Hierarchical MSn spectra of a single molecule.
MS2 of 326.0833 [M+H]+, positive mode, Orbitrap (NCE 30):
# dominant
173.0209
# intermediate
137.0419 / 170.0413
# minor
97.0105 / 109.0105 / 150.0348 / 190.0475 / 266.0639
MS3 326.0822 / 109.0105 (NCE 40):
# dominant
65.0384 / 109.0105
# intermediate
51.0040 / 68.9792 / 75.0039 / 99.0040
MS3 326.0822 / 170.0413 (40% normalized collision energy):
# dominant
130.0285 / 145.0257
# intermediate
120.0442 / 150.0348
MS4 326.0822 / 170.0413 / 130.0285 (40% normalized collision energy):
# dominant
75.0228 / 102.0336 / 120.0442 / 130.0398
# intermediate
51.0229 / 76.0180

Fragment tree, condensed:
C16H15F3NOS+, minus C10H10F3NO gives C6H5S+
C16H15F3NOS+, minus C8H9FS gives C8H6F2NO+, minus F2H2 gives C8H4NO+
{"formula": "C16H14F3NOS", "smiles": "O=C(NCC1(c2cccs2)CC1)c1ccccc1C(F)(F)F"}
